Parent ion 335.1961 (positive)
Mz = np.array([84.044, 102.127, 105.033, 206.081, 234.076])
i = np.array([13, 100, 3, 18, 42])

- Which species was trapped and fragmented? [M+H]+
- Candidate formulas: C16H28F2N2OS (-0.7 ppm), C18H26N2O4 (-1.3 ppm), C9H25F3N8S (+4.0 ppm); 14 CHNOPSFCl formulas within 5 ppm
- Write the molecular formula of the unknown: C18H26N2O4
- Fragmentation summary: 234.076 C12H12NO4+; 206.081 C11H12NO3+; 102.127 C6H16N+
- Ontology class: Carboxylic acids and derivatives / Amino acids, peptides, and analogues
- State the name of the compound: proglumide
- Inferred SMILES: CCCN(CCC)C(=O)C(CCC(=O)O)NC(=O)c1ccccc1
- Instrument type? Orbitrap ID-X
- Energy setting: NCE 15
